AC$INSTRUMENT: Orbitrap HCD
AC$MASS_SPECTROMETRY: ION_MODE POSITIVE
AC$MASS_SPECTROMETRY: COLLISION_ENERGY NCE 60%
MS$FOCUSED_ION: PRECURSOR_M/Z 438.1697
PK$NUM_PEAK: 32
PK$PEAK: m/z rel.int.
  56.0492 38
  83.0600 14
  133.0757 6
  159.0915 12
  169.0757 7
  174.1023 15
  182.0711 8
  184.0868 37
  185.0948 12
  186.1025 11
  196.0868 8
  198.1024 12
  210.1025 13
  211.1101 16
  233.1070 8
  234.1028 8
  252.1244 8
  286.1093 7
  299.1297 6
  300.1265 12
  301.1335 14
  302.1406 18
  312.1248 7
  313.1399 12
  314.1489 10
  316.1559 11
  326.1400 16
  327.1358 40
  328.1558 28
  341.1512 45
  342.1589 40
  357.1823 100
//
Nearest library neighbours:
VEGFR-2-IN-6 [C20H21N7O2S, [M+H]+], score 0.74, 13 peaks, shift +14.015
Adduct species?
[M+H]+
Determine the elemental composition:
C21H23N7O2S
Chemical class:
Organonitrogen compounds / Amines
SMILES:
Cc1ccc(Nc2nccc(N(C)c3ccc4c(C)n(C)nc4c3)n2)cc1S(N)(=O)=O
Which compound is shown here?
Pazopanib
